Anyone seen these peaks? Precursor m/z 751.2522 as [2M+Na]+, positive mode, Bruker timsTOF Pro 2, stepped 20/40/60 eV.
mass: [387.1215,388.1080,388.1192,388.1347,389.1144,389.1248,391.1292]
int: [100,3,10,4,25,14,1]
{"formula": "C17H21ClN4O3"}
